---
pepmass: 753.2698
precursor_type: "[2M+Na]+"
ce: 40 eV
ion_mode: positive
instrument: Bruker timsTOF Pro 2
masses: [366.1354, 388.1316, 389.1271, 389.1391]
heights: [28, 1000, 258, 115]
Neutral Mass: 365.1409
Formula: C17H23N3O4S
